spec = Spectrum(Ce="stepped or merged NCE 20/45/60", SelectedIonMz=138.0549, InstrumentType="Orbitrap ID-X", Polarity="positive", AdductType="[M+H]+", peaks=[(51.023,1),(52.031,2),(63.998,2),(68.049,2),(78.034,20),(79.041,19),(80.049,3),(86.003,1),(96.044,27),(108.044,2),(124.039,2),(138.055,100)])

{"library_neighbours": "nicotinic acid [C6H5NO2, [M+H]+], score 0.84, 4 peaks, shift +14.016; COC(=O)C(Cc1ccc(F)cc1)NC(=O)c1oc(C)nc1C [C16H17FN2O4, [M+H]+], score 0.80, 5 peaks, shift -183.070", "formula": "C7H7NO2", "precursor_ion": "C7H8NO2+", "np_class": "Alkaloids / Nicotinic acid alkaloids / Pyridine alkaloids", "smiles": "COC(=O)c1cccnc1", "name": "Methyl nicotinate", "reported_from": "Annona muricata"}
